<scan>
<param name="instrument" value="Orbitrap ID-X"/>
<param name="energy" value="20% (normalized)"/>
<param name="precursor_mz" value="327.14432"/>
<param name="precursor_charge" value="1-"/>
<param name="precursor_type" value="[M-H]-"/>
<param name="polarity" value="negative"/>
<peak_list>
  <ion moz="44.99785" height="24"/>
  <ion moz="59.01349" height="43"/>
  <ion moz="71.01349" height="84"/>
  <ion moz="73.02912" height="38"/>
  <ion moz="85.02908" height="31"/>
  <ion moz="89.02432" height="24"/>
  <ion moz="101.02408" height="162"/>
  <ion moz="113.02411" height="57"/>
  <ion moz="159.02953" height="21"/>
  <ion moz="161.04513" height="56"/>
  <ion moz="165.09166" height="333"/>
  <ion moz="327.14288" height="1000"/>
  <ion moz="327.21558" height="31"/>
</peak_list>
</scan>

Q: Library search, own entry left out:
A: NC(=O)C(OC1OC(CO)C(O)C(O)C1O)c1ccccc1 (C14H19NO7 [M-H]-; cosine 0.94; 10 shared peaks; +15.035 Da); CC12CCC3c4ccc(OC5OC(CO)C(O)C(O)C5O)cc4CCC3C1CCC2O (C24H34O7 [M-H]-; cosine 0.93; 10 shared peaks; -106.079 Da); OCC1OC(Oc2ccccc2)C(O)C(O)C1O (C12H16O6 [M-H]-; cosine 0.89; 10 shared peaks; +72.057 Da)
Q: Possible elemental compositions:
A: C16H24O7 (-1.8 ppm), C12H20F4N4O2 (-2.0 ppm), C12H21ClN8O (-3.3 ppm), C14H24ClF3N2O (-4.1 ppm), C12H26ClFN4OS (+4.9 ppm); 23 CHNOPSFCl formulas within 5 ppm
Q: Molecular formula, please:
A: C16H24O7
Q: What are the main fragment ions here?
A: 165.09166 C10H13O2-, 161.04513 C6H9O5-, 113.02411 C5H5O3-, 101.02408 C4H5O3-, 85.02908 C4H5O2-, 73.02912 C3H5O2-, 71.01349 C3H3O2-, 59.01349 C2H3O2-
Q: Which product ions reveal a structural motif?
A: 113.02411 = hexuronic-acid or hexose ring fragment; 59.01349 = acetate or sugar cross-ring ion
Q: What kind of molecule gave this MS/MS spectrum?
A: Carbohydrates and carbohydrate conjugates
Q: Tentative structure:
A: O(c1ccc(CCC(C)O)cc1)C1OC(CO)C(O)C(O)C1O
Q: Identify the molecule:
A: 4-(3-Hydroxybutyl)phenyl beta-D-glucopyranoside
